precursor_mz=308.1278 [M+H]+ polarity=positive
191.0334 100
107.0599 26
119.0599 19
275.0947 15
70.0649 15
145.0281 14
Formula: C19H17NO3
Fragments: 275.0947 C18H13NO2+, 145.0281 C9H5O2+
Name: N-mesityl-1-oxo-1H-isochromene-3-carboxamide
Smiles: c1(NC(=O)c2cc3ccccc3c(=O)o2)c(C)cc(C)cc1C
Instrument: Orbitrap ID-X
Collision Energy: 60% (normalized)
